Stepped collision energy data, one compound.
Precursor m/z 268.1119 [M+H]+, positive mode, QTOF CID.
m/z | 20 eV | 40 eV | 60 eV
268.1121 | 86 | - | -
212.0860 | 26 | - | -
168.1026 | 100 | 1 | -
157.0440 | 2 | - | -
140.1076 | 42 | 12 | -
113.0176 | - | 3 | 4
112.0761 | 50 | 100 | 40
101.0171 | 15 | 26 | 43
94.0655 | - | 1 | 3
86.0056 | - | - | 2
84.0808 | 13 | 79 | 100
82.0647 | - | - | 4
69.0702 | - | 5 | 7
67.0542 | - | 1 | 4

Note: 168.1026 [C9H14NO2+] is the top peak at low CE, replaced by 84.0808 [C5H10N+] once the energy is high.
1. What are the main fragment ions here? 212.0860 C9H14N3OS+; 168.1026 C9H14NO2+; 140.1076 C8H14NO+; 112.0761 C6H10NO+; 101.0171 C3H5N2S+; 84.0808 C5H10N+
2. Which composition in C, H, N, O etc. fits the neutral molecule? C12H17N3O2S
3. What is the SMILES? c1csc(NC(=O)C2CCCN(C(=O)CC)C2)n1
4. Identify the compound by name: 1-propanoyl-N-(1,3-thiazol-2-yl)piperidine-3-carboxamide
